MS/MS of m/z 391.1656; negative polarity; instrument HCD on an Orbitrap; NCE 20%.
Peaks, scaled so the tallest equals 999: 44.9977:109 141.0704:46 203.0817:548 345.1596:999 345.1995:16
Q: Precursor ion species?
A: [M+HCOO]-
Q: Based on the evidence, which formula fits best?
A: C22H22N2O2
Q: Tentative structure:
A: CC(C)C(=O)Nc1cccc(NC(=O)Cc2cccc3ccccc23)c1
